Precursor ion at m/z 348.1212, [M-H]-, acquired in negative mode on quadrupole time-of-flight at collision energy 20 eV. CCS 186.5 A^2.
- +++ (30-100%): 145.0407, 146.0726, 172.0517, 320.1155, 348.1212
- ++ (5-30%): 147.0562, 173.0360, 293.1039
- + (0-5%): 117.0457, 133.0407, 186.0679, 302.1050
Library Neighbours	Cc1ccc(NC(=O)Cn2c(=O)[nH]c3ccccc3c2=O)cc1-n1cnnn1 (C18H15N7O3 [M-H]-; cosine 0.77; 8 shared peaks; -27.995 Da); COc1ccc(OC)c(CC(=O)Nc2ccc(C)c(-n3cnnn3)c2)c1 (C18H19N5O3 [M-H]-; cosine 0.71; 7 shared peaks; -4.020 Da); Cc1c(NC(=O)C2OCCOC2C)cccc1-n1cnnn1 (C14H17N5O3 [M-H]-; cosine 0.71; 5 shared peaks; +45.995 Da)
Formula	C17H15N7O2
Fragments	173.0360 C9H5N2O2-, 172.0517 C9H6N3O-, 147.0562 C8H7N2O-, 146.0726 C8H8N3-, 145.0407 C8H5N2O-, 133.0407 C7H5N2O-
Smiles	Cc1ccc(NC(=O)Cn2c(=O)[nH]c3ccccc32)cc1-n1cnnn1
